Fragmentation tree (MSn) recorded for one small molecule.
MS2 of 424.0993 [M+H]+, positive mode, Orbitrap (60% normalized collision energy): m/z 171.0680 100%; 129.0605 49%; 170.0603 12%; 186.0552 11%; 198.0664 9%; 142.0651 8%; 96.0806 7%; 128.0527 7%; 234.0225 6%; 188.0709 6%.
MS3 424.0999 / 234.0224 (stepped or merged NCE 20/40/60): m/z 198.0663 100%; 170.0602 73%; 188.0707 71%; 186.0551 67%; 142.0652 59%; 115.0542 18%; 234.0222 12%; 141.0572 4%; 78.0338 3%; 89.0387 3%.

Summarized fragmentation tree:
C18H22N3O5S2+, minus C7H14N2O2S gives C11H8NO3S+
Q: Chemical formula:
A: C18H21N3O5S2
Q: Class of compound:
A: Organic oxygen compounds > Organooxygen compounds > Ethers
Q: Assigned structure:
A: CC1(C)SCCN(S(=O)(=O)c2ccc(Oc3ccncc3)cc2)C1C(=O)NO
Q: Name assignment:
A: Prinomastat
